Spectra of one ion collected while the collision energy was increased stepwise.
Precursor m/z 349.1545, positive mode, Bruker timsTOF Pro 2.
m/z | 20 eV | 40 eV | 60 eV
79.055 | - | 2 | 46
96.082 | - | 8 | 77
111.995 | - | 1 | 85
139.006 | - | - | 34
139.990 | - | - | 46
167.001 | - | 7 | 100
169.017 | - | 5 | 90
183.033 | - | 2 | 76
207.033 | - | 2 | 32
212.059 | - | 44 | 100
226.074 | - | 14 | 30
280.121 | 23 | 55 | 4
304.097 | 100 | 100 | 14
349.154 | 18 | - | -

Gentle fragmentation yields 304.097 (C14H15ClN5O+) as the main ion, while stronger fragmentation makes 212.059 (C9H11ClN3O+) the main ion.
Q: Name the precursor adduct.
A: [M+H]+
Q: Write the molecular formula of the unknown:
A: C16H21ClN6O
Q: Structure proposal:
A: CN(C)C(=O)c1cnc(N2CCC(Cn3cncn3)CC2)c(Cl)c1
Q: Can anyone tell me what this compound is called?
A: 5-chloro-N,N-dimethyl-6-{4-[(1H-1,2,4-triazol-1-yl)methyl]piperidin-1-yl}pyridine-3-carboxamide
